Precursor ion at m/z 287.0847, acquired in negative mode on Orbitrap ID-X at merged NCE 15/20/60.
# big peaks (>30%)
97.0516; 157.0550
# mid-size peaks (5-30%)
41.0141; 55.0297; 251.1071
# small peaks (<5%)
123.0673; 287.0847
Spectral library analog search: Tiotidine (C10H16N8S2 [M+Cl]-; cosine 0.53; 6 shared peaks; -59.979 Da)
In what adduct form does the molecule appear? [M+Cl]-
Calc. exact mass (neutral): 252.1157
Give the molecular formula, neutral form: C10H16N6S
Fragmentation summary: 157.0550 C5H9N4S-; 97.0516 C3H5N4-; 55.0297 C2H3N2-; 41.0141 CHN2-
Please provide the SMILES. CN=C(NC#N)NCCSCc1nc[nH]c1C
Identity: cimetidine
